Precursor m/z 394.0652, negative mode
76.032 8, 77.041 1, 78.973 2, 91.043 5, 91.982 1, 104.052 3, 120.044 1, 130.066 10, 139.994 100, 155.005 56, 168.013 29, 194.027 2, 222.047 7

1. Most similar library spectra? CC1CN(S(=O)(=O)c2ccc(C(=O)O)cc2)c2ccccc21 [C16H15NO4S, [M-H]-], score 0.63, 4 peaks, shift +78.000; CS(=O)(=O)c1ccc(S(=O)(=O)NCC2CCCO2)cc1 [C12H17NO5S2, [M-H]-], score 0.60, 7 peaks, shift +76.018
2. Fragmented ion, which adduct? [M-H]-
3. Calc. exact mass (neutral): 395.0722
4. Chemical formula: C15H17N5O4S2
5. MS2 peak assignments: 168.013 C7H6NO2S-; 139.994 C4H2N3OS-; 76.032 C6H4-
6. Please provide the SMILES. CC(C#N)CNS(=O)(=O)c1ccc(S(=O)(=O)N2CCn3nccc32)cc1
7. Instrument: Bruker timsTOF Pro 2
8. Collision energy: 60 eV
9. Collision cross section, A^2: 186.9
